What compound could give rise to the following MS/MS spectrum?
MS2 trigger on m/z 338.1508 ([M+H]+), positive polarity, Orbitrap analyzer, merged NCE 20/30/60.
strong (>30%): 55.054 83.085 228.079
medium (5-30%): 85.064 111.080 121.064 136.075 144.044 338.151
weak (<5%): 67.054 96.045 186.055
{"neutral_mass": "337.1445", "precursor_ion": "C18H25ClNO3+", "fragments": "228.079 C11H15ClNO2+; 144.044 C9H6NO+; 111.080 C7H11O+; 96.045 C5H6NO+; 85.064 C5H9O+; 83.085 C6H11+; 67.054 C5H7+; 55.054 C4H7+", "formula": "C18H24ClNO3", "rdbe": "7", "groups": "amide, benzene ring, aryl chloride", "smiles": "c1c(Cl)ccc(OCC2CCCO2)c1NC(=O)C1CCCCC1"}
